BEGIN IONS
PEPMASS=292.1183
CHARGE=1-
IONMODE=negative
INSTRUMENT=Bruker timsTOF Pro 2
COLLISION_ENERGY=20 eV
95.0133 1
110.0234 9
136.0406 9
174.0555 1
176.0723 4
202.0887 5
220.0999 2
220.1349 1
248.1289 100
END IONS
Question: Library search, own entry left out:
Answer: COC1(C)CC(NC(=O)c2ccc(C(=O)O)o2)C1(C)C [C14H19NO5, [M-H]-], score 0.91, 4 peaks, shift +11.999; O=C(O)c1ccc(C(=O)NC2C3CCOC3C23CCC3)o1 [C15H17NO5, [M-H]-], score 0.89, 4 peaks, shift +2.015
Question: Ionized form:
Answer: [M-H]-
Question: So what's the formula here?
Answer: C15H19NO5
Question: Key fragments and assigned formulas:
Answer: 248.1289 C14H18NO3-; 202.0887 C12H12NO2-; 136.0406 C7H6NO2-
Question: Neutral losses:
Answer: CO2 (carbon dioxide) to 248.1289
Question: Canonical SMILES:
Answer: C(=O)(O)c1ccc(C(=O)NC2CC(OCC)C23CCC3)o1
